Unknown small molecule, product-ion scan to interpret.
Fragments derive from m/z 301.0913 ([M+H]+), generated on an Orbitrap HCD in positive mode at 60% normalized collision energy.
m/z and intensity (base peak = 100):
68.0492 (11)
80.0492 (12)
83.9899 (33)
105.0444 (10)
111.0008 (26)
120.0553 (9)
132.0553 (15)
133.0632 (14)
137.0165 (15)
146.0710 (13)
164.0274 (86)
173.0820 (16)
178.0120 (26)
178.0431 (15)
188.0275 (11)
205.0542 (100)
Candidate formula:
C15H13FN4S
Deduced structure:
c1cccc(Sc2nccnc2-n2nc(C)cc2C)c1F
Give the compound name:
2-(3,5-dimethyl-1H-pyrazol-1-yl)-3-[(2-fluorophenyl)sulfanyl]pyrazine
